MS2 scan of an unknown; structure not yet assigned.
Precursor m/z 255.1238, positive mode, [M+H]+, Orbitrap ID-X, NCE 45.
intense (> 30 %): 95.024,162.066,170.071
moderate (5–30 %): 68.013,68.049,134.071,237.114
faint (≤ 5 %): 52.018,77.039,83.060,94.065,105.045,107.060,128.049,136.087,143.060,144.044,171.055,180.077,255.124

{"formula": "C14H14N4O", "smiles": "Nc1nc(C2CC2)ncc1C(=O)Nc1ccccc1"}
